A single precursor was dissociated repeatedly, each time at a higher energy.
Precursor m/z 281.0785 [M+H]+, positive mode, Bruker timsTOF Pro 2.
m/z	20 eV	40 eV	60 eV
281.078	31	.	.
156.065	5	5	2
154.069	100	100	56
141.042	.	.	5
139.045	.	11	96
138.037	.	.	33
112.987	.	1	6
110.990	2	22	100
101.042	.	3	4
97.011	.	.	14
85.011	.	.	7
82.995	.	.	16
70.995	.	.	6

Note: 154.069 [C8H12NS+] is the top peak at low CE, replaced by 110.990 [C5H3OS+] once the energy is high.
1. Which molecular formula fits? C13H16N2OS2
2. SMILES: CCc1nc(CCNC(=O)c2cccs2)sc1C
